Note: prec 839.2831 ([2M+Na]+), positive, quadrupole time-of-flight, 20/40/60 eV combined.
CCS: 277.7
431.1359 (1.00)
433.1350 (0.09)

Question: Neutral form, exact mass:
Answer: 408.1467
Question: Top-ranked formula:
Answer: C18H24N4O5S
